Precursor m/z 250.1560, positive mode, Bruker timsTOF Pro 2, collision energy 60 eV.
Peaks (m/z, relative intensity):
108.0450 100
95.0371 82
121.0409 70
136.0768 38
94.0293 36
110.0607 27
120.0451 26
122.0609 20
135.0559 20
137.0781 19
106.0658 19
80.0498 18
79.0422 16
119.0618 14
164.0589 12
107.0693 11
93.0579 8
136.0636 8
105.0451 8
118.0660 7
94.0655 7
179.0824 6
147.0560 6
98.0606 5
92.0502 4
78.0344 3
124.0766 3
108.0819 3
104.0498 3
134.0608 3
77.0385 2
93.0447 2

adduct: [M+H]+
fragments: 136.0768 C8H10NO+, 135.0559 C7H7N2O+, 122.0609 C7H8NO+, 120.0451 C7H6NO+, 110.0607 C6H8NO+, 108.0450 C6H6NO+, 95.0371 C5H5NO+, 94.0293 C5H4NO+
formula: C13H19N3O2
smiles: COc1cnccc1C(C)NC(=O)N1CCCC1
